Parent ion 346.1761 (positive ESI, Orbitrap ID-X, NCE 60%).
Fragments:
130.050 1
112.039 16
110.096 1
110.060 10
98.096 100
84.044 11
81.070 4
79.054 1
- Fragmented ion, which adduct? [M+H]+
- Chemical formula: C18H23N3O4
- In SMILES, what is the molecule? Cc1cccnc1OCC1CCN(C(=O)CN2C(=O)CCC2=O)CC1
